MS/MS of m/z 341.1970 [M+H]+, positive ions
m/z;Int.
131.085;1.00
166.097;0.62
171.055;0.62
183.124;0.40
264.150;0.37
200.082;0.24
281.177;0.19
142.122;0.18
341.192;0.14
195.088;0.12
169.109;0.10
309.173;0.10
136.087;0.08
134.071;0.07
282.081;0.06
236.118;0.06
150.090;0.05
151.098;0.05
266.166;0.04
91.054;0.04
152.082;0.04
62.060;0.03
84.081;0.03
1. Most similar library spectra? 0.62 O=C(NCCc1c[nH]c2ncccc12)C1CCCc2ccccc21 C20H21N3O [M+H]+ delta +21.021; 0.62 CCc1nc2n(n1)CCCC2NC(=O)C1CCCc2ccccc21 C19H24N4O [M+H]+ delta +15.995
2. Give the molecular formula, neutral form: C19H24N4O2
3. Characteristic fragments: 91.054 = benzyl/tropylium
4. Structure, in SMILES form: COCc1nc2n(n1)CCCC2NC(=O)C(c1ccccc1)C1CC1
5. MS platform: Orbitrap ID-X
6. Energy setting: NCE 30%
